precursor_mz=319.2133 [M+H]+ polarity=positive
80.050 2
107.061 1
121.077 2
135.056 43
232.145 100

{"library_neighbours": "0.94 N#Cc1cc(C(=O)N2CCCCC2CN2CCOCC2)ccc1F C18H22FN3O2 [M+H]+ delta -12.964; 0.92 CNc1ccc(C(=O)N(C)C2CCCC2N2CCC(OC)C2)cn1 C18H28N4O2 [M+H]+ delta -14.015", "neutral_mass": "318.2056", "formula": "C17H26N4O2", "name": "N-methyl-5-{2-[(morpholin-4-yl)methyl]piperidine-1-carbonyl}pyridin-2-amine", "smiles": "CNc1ccc(C(=O)N2CCCCC2CN2CCOCC2)cn1", "instrument": "Bruker timsTOF Pro 2", "collision_energy": "40 eV", "ccs": "178.2"}
